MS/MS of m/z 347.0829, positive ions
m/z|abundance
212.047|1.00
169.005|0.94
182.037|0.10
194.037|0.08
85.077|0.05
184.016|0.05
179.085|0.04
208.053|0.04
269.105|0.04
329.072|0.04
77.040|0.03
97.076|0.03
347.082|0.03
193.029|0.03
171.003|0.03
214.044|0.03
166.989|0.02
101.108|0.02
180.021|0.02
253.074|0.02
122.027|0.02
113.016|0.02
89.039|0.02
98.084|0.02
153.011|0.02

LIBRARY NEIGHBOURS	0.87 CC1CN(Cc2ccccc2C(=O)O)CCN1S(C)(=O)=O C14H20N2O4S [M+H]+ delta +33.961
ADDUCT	[M+H]+
CANDIDATE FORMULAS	C14H19ClN2O4S (+0.6 ppm), C17H18ClF3S (-3.9 ppm), C14H13F3N2O5 (-5.9 ppm), C7H15F5N4O4S (+6.4 ppm), C9H17Cl2FN6O3 (+9.5 ppm); 114 CHNOPSFCl formulas within 10 ppm
FORMULA	C14H19ClN2O4S
PRECURSOR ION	C14H20ClN2O4S+
FRAGMENTS	212.047 C10H11ClNO2+; 182.037 C9H9ClNO+; 169.005 C8H6ClO2+
GROUPS	carboxylic acid, tertiary amine, sulfonamide, benzene ring, piperazine, aryl chloride
SMILES	CC1CN(Cc2c(Cl)cccc2C(=O)O)CCN1S(C)(=O)=O
INSTRUMENT	Bruker timsTOF Pro 2
COLLISION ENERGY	40 eV
CCS	172.8
